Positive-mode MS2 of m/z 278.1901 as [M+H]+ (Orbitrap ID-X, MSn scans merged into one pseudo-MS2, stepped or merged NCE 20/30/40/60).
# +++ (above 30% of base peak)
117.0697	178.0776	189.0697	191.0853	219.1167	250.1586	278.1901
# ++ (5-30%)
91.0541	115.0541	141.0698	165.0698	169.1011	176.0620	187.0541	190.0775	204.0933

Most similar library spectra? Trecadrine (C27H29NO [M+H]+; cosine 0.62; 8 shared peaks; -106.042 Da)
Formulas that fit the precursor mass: C10H21F2N7 (+0.6 ppm), C20H23N (-0.8 ppm), C12H27N3O2S (+1.5 ppm), C17H24FNO (-4.9 ppm)
Best-fit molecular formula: C20H23N
Which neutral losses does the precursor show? C2H4 (ethylene) to 250.1586
What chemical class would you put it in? Benzenoids / Anthracenes
Name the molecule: maprotiline
Structure, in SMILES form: c12ccccc1C1CCC2(CCCNC)c2ccccc21
